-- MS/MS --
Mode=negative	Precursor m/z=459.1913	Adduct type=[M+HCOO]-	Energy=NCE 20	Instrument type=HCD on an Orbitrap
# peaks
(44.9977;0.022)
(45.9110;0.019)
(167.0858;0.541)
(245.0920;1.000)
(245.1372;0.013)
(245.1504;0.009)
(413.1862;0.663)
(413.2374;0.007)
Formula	C26H26N2O3
Smiles	O=C(NCC1CCCO1)c1cccc(NC(=O)C(c2ccccc2)c2ccccc2)c1
